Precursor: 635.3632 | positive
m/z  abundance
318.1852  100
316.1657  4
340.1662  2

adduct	[2M+H]+
formula	C14H27N3O3S
instrument	Bruker timsTOF Pro 2
collision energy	20 eV
ccs	246.6
